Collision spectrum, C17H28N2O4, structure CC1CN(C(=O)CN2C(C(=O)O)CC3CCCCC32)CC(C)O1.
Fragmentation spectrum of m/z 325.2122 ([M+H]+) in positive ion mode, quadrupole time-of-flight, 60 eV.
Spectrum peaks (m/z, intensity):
67.055/49
74.024/17
77.039/15
79.055/58
81.070/56
88.040/58
91.055/40
93.071/19
94.066/16
95.086/36
98.096/15
107.086/21
108.081/19
109.102/73
119.086/23
128.107/20
136.113/100
154.123/32
182.119/42
